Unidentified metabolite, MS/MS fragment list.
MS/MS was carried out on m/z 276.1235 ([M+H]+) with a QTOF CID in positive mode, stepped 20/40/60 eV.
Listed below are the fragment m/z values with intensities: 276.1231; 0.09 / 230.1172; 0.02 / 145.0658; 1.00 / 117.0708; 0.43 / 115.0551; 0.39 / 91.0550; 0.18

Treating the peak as [M+H]+ leaves a neutral of 276.1235 - 1.0073 = 275.1162 Da.
At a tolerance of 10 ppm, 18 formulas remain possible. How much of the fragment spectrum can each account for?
C15H17NO4 +1.7 ppm, 99%
C8H14FN7O3 +7.3 ppm, 100%
C13H14FN5O -7.3 ppm, 99%
Tied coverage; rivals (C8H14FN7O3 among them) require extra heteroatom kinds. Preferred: C15H17NO4, +1.7 ppm, RDBE 8.
Working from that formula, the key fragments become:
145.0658 C10H9O+, loss of C5H9NO3
117.0708 C9H9+, loss of C6H9NO4
115.0551 C9H7+, loss of C6H11NO4
91.0550 C7H7+, loss of C8H11NO4; benzyl/tropylium
Bond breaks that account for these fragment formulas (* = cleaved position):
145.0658 *C(=O)c1cccc2c1CCC2
117.0708 *c1cccc2c1CCC2
115.0551 *c1cccc2c1CCC2
Final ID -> O=C(O)C1CN(C(=O)c2cccc3c2CCC3)CCO1 | C15H17NO4
